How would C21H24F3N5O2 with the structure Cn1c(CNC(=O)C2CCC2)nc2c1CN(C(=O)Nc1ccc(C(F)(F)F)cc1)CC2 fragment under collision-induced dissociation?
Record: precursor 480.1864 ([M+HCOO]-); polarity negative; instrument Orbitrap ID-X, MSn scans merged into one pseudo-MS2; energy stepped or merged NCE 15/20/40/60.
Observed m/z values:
41.9983 75 CNO-
98.0610 77 C5H8NO-
133.0645 61 C7H7N3-
134.0723 10 C7H8N3-
148.0878 98 C8H10N3-
160.0376 31 C7H5F3N-
166.0108 9 C8H2F2NO-
186.0168 47 C8H3F3NO-
245.1402 11 C13H17N4O-
247.1560 12 C13H19N4O-
292.1071 8
434.1808 100 C21H23F3N5O2-
